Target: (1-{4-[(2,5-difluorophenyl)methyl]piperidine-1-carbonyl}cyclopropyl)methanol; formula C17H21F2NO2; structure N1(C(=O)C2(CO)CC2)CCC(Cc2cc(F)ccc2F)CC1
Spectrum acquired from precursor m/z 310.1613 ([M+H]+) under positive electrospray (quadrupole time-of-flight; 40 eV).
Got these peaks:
'97.065','19'(C6H9O+) '110.061','26'(C6H8NO+) '127.036','100'(C7H5F2+) '153.051','34'(C9H7F2+) '164.108','23'(C10H14NO+) '210.109','18'(C12H14F2N+) '264.156','27'(C16H20F2N+) '292.151','71'(C17H20F2NO+)
CCS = 175.7
